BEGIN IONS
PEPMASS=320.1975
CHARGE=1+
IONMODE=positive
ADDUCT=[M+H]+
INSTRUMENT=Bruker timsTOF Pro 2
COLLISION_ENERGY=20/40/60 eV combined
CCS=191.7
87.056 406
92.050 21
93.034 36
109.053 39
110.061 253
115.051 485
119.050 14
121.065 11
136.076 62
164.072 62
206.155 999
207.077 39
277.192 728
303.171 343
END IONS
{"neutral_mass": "319.1896", "precursor_ion": "C17H26N3O3+", "fragments": "277.192 C16H25N2O2+; 206.155 C13H20NO+; 115.051 C4H7N2O2+", "neutral_losses": "CHNO (isocyanic acid) to 277.192", "formula": "C17H25N3O3", "rdbe": "7", "groups": "amide; urea; benzene ring", "smiles": "CC(NC(N)=O)C(=O)Nc1ccc(OCC2CCCCC2)cc1", "name": "2-(carbamoylamino)-N-[4-(cyclohexylmethoxy)phenyl]propanamide"}
